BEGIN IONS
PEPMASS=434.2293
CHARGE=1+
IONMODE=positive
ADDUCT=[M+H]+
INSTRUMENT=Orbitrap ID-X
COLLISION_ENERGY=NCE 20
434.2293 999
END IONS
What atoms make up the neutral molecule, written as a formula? C23H27N7O2. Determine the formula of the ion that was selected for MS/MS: C23H28N7O2+.
